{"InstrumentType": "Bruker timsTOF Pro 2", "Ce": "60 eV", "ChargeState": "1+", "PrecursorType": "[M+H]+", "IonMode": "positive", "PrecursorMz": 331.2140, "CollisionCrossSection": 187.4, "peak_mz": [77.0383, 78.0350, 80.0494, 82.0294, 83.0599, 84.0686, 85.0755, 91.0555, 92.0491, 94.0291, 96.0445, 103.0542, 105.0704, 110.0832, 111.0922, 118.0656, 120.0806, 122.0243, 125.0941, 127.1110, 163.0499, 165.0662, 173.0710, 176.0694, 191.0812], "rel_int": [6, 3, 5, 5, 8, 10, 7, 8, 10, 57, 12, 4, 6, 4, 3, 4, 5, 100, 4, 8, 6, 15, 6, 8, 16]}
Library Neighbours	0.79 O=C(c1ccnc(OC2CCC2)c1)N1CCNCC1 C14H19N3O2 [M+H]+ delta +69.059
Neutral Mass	330.2056
Formula	C18H26N4O2
Smiles	O=C(c1ccnc(OC2CCC2)c1)N1CCC(N2CCNCC2)C1
Name	1-[1-(2-cyclobutoxypyridine-4-carbonyl)pyrrolidin-3-yl]piperazine
